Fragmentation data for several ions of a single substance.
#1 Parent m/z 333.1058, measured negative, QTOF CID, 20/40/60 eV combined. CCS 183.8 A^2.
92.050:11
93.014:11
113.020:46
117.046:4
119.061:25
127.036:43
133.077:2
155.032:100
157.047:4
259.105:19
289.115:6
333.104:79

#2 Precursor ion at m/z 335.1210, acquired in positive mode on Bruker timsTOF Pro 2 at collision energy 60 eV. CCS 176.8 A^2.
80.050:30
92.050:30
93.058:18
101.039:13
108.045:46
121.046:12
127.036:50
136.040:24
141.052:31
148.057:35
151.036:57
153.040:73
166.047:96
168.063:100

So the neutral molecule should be 334.1131 from 333.1058 as [M-H]-; 334.1137 from 335.1210 as [M+H]+.
formula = C17H16F2N2O3
fragments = from the [M-H]- precursor, 259.105 C15H13F2N2-; 155.032 C8H5F2O-; 127.036 C7H5F2-; 119.061 C7H7N2-; 113.020 C6H3F2-
smiles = O=C(O)c1cccnc1CN1CCOC(c2ccc(F)c(F)c2)C1
